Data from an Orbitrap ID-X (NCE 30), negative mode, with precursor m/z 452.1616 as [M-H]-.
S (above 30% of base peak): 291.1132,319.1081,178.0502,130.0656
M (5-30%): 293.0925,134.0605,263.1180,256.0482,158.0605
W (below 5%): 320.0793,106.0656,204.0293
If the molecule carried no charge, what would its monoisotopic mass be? 453.1689. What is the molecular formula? C27H23N3O4. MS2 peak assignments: 319.1081 C19H15N2O3-, 293.0925 C17H13N2O3-, 291.1132 C18H15N2O2-, 263.1180 C17H15N2O-, 256.0482 C13H8N2O4-, 158.0605 C10H8NO-, 134.0605 C8H8NO-, 130.0656 C9H8N-. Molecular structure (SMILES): Cc1ccccc1NC(=O)C1CCc2ccccc2N1C(=O)c1ccc2c(c1)C(=O)N(C)C2=O.
